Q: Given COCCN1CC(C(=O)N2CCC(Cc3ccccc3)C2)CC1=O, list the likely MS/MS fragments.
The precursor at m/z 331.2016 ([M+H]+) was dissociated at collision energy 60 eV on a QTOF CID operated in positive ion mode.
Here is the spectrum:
110.0604 (100, C6H8NO+), 91.0547 (68, C7H7+), 82.0656 (66, C5H8N+), 117.0702 (30, C9H9+), 88.0763 (19, C4H10NO+), 162.1282 (14, C11H16N+), 131.0854 (12, C10H11+), 145.1020 (9, C11H13+), 130.0774 (8, C10H10+), 115.0547 (8, C9H7+), 105.0702 (6, C8H9+), 143.0854 (5, C11H11+)
